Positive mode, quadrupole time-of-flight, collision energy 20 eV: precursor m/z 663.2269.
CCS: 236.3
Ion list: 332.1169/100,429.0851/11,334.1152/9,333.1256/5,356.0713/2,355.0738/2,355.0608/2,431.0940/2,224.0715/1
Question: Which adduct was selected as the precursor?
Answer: [2M+H]+
Question: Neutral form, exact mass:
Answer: 331.1103
Question: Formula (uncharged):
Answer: C15H17N5O2S
Question: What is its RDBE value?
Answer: 10
